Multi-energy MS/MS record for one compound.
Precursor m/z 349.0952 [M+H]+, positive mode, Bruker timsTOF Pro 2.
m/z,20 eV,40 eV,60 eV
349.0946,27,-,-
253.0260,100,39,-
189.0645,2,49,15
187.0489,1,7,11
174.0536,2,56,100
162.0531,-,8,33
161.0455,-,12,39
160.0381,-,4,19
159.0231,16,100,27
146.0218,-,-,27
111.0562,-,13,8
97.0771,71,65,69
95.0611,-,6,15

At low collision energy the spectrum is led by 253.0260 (C8H8F3N2O2S+); at high energy, 174.0536 (C8H7F3N+) takes over.
{"formula": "C13H15F3N4O2S", "smiles": "Cc1c(S(=O)(=O)NCCc2ccc(C(F)(F)F)cn2)cnn1C"}
